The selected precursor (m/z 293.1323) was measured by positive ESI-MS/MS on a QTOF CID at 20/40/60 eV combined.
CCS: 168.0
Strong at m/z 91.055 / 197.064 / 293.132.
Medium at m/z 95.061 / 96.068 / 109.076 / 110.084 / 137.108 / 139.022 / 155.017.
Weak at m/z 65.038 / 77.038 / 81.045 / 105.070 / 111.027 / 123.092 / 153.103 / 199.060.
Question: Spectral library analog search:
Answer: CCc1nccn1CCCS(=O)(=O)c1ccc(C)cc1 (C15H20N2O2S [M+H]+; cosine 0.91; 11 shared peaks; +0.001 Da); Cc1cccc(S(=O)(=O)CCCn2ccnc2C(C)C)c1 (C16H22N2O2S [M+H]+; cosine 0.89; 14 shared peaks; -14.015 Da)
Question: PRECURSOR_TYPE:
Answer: [M+H]+
Question: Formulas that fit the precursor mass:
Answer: C13H14F2N6 (+0.8 ppm), C15H20N2O2S (+1.6 ppm), C14H22ClFO3 (+3.0 ppm), C12H19ClF2N4 (-5.5 ppm), C17H18F2O2 (-8.4 ppm); 31 CHNOPSFCl formulas within 10 ppm
Question: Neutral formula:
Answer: C15H20N2O2S
Question: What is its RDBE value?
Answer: 7
Question: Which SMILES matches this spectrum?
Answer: Cc1cccc(S(=O)(=O)CCCn2cnc(C)c2C)c1
